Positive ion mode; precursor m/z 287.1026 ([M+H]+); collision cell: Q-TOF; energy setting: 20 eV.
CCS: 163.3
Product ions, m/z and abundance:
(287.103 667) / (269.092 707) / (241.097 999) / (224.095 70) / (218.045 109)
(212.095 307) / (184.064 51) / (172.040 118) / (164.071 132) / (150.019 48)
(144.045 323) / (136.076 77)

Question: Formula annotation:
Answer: C15H14N2O4
Question: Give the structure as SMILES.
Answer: O=C(O)c1ccc(C(=O)N2CCCC2c2ccco2)cn1
